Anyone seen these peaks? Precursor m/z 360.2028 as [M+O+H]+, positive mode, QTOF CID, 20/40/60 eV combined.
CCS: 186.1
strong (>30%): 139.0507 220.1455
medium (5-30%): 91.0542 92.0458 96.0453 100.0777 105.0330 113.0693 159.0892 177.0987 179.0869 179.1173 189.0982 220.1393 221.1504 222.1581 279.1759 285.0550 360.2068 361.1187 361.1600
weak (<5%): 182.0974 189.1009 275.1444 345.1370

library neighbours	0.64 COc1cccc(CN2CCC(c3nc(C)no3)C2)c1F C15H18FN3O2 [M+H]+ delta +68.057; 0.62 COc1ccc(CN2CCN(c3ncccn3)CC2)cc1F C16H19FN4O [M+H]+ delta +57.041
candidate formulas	C18H25N5O2 (-0.6 ppm), C10H27ClFN9O (-1.5 ppm), C13H28F3N5S (-3.3 ppm), C12H31Cl2N7 (-3.5 ppm), C10H30ClN9S (-8.0 ppm); 27 CHNOPSFCl formulas within 10 ppm
formula	C18H25N5O2
precursor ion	C18H26N5O3+
fragments	220.1455 C12H18N3O+, 139.0507 C6H7N2O2+, 100.0777 C5H10NO+, 96.0453 C5H6NO+
smiles	Cc1nc(NC(=O)N(C)CC2CCN(C)C2c2cccnc2)oc1C
name	1-(4,5-dimethyl-1,3-oxazol-2-yl)-3-methyl-3-{[(2R,3S)-1-methyl-2-(pyridin-3-yl)pyrrolidin-3-yl]methyl}urea
